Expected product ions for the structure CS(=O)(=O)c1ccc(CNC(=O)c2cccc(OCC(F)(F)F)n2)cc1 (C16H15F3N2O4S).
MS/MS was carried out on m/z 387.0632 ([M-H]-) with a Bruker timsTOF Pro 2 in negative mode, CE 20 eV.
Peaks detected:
# + (below 5%)
160.0776, 176.0327 [C7H5F3NO-]
# ++ (5-30%)
136.0234, 210.0234 [C9H8NO3S-], 367.0561 [C16H13F2N2O4S-]
# +++ (above 30% of base peak)
387.0636 [C16H14F3N2O4S-]
